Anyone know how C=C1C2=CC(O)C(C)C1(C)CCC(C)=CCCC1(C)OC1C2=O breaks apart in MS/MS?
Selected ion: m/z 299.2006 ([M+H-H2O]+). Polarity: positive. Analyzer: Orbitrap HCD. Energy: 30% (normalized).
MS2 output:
95.0854 70%;
119.0855 49%;
171.1172 38%;
173.1328 74%;
225.1641 33% = C17H21+;
271.2061 32% = C19H27O+;
281.1910 40% = C20H25O+;
299.2014 100% = C20H27O2+
